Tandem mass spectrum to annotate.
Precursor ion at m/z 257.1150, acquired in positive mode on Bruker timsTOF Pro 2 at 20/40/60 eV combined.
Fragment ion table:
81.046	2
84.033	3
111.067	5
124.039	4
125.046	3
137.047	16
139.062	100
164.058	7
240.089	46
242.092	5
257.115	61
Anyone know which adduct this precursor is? [M+H]+. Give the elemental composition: C12H12N6O. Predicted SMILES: CNc1n[nH]c(N)c1-c1nc(-c2ccccc2)no1.
